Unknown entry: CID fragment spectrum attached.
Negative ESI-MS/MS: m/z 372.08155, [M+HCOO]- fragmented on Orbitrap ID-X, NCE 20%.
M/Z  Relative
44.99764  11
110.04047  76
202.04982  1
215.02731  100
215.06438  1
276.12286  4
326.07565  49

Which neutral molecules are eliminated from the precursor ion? CH2O2 (formic acid from the adduct) to 326.07565
What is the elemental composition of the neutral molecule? C17H14FN3OS
Q: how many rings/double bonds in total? 12
Structure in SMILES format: O=C(NCc1cccnc1-c1cccs1)Nc1ccccc1F
